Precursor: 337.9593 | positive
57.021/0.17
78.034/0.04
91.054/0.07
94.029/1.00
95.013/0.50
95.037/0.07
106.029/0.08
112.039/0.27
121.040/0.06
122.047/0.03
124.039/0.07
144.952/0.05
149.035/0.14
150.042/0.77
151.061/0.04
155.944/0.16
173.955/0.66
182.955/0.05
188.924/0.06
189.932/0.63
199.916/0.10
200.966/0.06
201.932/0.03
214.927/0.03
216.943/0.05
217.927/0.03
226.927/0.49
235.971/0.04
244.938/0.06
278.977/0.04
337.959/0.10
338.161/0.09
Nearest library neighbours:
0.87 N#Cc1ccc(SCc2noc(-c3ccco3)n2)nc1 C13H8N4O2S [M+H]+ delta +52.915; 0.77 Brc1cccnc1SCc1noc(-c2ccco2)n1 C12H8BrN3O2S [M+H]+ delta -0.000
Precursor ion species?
[M+H]+
Mass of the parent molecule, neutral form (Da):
336.9521
Q: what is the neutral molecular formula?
C12H8BrN3O2S
Formula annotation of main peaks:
189.932 C5H5BrNS+, 155.944 C5H3BrN+, 150.042 C7H6N2O2+
Rings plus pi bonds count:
10
Molecular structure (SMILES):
o1nc(CSc2ccc(Br)cn2)nc1-c1ccco1
Instrument:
Orbitrap ID-X
CE:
merged NCE 20/30/60
